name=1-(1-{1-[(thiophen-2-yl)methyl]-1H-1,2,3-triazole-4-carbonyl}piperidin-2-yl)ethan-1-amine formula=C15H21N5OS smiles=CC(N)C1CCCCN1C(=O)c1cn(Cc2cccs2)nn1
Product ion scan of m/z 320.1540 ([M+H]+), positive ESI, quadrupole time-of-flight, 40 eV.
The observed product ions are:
84.082|4 / 95.087|4 / 97.012|100 / 112.113|20 / 122.085|2 / 139.124|2 / 150.116|4 / 178.111|3 / 180.114|6 / 195.138|8 / 303.129|3
CCS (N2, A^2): 182.2
